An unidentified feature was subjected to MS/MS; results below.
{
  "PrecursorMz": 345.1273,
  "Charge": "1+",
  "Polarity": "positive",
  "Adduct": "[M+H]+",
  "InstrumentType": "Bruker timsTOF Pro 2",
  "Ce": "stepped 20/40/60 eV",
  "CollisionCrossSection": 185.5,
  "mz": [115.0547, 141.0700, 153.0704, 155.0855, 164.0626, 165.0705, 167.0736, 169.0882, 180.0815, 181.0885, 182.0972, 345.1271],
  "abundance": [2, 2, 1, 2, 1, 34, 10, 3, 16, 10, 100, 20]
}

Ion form [M+H]+; neutral M computed as 345.1273 - 1.0073 = 344.1200.
Exam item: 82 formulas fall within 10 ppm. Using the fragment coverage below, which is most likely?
C16H14F2N6O +0.9 ppm, 100%
C18H18ClFN4 -1.1 ppm, 100%
C18H20N2O3S +1.6 ppm, 100%
C13H15F3N6O2 -2.4 ppm, 100%
C19H13FN6 +4.2 ppm, 100%
C19H13FN6 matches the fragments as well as C18H20N2O3S; still, the formula is C18H20N2O3S (+1.6 ppm, RDBE 10).
Observed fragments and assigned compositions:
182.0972 C13H12N+, loss of C5H9NO3S
180.0815 C13H10N+, loss of C5H11NO3S
165.0705 C13H9+, loss of C5H12N2O3S
Annotated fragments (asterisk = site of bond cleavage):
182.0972 *CNc1ccccc1-c1ccccc1
180.0815 *CNc1ccccc1-c1ccccc1
The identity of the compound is O=C(CNc1ccccc1-c1ccccc1)NC1CCS(=O)(=O)C1, formula C18H20N2O3S.
